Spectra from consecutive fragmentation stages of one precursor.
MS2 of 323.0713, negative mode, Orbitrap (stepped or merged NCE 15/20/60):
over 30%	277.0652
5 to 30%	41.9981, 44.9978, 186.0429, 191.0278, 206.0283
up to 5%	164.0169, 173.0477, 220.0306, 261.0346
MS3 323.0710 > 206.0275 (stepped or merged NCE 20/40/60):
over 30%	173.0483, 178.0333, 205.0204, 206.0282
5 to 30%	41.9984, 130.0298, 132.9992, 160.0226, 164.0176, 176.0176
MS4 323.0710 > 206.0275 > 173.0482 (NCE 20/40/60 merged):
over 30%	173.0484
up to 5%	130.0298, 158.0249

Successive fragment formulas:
C14H15N2O5S- -(C4H7NO3)-> C10H8NO2S- -(HS)-> C10H7NO2-
Ion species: [M+HCOO]-
From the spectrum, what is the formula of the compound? C13H14N2O3S
What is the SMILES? CC1(O)CN(C(=O)c2ccc3c(c2)NC(=O)CS3)C1
